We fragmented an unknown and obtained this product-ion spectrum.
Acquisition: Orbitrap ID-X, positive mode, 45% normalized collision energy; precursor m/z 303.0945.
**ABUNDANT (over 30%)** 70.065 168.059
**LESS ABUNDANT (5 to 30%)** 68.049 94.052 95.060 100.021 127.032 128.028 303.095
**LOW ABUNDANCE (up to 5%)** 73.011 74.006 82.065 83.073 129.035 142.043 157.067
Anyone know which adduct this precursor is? [M+H]+. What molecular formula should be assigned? C11H18N4O2S2. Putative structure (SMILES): Cc1nsc(N2CCC(N(C)S(=O)(=O)C3CC3)C2)n1.
